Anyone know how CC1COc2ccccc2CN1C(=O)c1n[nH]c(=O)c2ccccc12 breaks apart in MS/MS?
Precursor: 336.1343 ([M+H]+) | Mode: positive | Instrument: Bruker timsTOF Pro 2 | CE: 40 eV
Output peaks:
230.093 146 C12H12N3O2+
172.051 999 C9H6N3O+
145.040 170 C8H5N2O+
130.029 35 C8H4NO+
117.045 28 C7H5N2+
90.034 22 C6H4N+
Collision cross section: 174.7
